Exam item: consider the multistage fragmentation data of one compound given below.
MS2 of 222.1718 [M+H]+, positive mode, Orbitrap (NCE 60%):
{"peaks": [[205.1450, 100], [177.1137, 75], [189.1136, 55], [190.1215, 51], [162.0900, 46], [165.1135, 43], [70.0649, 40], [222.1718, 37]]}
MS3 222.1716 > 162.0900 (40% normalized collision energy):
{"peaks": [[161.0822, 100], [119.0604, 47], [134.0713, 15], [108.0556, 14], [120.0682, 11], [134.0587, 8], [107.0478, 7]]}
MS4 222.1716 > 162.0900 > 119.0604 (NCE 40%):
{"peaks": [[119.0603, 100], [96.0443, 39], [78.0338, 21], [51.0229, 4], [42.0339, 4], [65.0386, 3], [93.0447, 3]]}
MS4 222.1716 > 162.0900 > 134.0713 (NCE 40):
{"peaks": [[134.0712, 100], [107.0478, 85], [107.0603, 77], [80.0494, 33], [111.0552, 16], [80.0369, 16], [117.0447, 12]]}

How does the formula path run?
C11H20N5+ -(C3H10N)-> C8H10N4+ -(CH3N2)-> C7H7N2+
C11H20N5+ -(C3H10N)-> C8H10N4+ -(CH2N)-> C7H8N3+
Formula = C11H19N5
Class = Organonitrogen compounds / Amines
Smiles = CC(C)c1cc(N2CCC(N)C2)nc(N)n1
